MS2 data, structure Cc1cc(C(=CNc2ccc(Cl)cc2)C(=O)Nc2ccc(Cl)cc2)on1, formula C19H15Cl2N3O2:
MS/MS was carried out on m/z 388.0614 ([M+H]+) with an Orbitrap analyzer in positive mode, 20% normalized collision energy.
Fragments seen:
261.0428	999	C13H10ClN2O2+
224.0113	909
220.0163	516
235.0637	431	C12H12ClN2O+
98.0601	305
93.0573	222	C6H7N+
56.0495	133	C3H6N+
206.0008	95
282.0196	91
388.0619	53	C19H16Cl2N3O2+
138.0107	29	C7H5ClN+
192.0215	24
207.0686	22	C11H12ClN2+
310.0253	20
